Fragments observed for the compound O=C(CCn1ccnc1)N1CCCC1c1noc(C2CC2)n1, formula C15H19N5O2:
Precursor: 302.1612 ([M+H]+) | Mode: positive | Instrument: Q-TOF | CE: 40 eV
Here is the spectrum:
69.0336:698 70.0652:677 95.0247:75 95.0607:110 96.0446:48 96.0814:64 97.0405:53 105.0340:58 123.0556:95 124.0762:190 136.0872:148 138.0666:224 148.0870:125 155.0259:110 156.0300:77 163.0871:238 166.0983:165 206.0930:152 234.1243:999
Ion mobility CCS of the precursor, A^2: 172.5
